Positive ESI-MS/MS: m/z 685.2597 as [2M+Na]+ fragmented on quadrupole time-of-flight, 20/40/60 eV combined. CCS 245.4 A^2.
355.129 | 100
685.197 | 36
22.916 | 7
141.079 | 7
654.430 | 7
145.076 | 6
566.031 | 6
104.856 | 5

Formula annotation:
C17H21N3O2S
Which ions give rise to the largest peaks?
145.076 C9H9N2+
Structural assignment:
COc1ccccc1CC1CCCN1C(=O)NCc1cscn1
